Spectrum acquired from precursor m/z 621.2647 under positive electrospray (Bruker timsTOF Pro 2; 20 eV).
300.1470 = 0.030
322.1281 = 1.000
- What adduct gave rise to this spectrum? [2M+Na]+
- What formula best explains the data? C15H17N5O2
- Main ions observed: 322.1281 C15H17N5NaO2+
